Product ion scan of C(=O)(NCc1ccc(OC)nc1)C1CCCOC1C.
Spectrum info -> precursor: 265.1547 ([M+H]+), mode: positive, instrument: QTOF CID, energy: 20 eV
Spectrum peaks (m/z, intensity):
99.081,3 = C6H11O+
110.061,6 = C6H8NO+
122.060,100 = C7H8NO+
127.076,4 = C7H11O2+
139.087,14 = C7H11N2O+
265.155,82 = C14H21N2O3+
CCS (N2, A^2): 164.3
